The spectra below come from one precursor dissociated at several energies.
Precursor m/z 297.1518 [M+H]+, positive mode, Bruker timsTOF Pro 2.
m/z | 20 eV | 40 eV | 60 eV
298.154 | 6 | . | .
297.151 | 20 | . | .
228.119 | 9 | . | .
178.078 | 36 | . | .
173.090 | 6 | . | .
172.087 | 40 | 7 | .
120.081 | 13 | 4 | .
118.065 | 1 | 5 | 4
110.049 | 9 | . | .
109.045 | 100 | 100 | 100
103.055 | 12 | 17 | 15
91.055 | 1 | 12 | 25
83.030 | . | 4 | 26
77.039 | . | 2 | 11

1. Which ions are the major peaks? 172.087 C10H10N3+; 120.081 C8H10N+; 109.045 C7H6F+; 103.055 C8H7+; 91.055 C7H7+; 77.039 C6H5+
2. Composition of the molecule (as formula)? C17H17FN4
3. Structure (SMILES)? Fc1ccc(CNC(Cn2cncn2)c2ccccc2)cc1
